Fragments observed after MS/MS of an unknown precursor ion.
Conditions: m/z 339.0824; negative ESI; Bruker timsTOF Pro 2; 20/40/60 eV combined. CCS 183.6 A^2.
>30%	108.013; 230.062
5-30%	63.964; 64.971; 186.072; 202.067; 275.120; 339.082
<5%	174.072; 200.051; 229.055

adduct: [M-H]-
neutral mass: 340.0893
precursor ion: C15H16FN2O4S-
fragments: 230.062 C13H9FNO2-, 202.067 C12H9FNO-, 108.013 C2H6NO2S-
formula: C15H17FN2O4S
rdbe: 8
groups: amide, sulfonamide, benzene ring, furan, aryl fluoride
name: 5-(dimethylsulfamoyl)-N-(4-fluoro-3-methylphenyl)-2-methylfuran-3-carboxamide
smiles: Cc1cc(NC(=O)c2cc(S(=O)(=O)N(C)C)oc2C)ccc1F
